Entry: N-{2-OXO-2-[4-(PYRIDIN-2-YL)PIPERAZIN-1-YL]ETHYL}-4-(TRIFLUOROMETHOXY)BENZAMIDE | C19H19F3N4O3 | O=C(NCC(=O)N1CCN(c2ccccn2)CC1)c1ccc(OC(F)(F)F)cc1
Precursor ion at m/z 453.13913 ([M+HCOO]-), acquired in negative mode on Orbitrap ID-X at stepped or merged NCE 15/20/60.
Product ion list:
MAJOR (over 30%): m/z 407.13311 84.99002
MODERATE (5 to 30%): m/z 244.02171 200.03194 44.99763 93.04515 162.10275
MINOR (up to 5%): m/z 175.02653 125.03492 119.06087 133.04002
